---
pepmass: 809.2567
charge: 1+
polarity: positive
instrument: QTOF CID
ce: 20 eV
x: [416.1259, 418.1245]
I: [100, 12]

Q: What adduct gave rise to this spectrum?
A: [2M+Na]+
Q: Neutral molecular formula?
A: C18H23N3O5S
